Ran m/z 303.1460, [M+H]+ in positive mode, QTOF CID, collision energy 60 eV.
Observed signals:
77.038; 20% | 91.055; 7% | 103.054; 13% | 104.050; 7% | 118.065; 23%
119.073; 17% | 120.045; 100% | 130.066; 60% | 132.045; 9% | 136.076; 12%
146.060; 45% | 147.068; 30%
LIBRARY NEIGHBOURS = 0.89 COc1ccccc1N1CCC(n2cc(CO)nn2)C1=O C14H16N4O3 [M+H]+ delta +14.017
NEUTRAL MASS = 302.1379
CANDIDATE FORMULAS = C7H20ClFN8O2 (+1.8 ppm), C12H25ClF2N2S (-2.6 ppm), C15H18N4O3 (+2.8 ppm); 31 CHNOPSFCl formulas within 10 ppm
FORMULA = C15H18N4O3
SMILES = c1ccc(N2CCC(n3cc(CCO)nn3)C2=O)c(OC)c1
